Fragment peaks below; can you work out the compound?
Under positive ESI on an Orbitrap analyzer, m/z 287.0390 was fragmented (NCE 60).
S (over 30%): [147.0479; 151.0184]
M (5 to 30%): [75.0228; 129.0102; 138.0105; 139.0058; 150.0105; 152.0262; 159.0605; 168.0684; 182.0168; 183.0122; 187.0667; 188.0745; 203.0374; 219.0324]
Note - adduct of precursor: [M+H]+. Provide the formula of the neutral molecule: C12H9ClF2N2O2. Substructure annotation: carboxylic acid, benzene ring, pyrazole, aryl chloride. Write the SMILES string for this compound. Cc1nn(-c2ccccc2Cl)c(C(F)F)c1C(=O)O.
